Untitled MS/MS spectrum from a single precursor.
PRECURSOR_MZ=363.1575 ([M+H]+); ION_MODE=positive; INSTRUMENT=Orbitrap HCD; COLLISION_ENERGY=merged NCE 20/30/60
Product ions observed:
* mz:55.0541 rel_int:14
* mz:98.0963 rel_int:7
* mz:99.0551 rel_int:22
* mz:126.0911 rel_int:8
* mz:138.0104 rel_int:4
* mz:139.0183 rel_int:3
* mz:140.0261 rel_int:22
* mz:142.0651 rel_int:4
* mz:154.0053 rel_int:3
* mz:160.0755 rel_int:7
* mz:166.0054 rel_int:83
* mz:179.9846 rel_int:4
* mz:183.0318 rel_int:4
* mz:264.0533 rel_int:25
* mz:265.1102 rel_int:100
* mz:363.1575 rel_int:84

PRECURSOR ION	C18H24ClN4O2+
FORMULA	C18H23ClN4O2
SMILES	O=C(c1ccc(NCc2nnc(CC)o2)cc1Cl)N1CCCCC1C
